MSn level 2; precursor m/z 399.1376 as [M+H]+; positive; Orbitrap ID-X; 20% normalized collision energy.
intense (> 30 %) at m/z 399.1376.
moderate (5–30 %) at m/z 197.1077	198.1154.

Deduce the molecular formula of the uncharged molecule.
C21H22N2O4S
Q: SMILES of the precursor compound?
N(c1cccc(CCc2ccccn2)c1)S(=O)(=O)c1cc(OC)ccc1OC
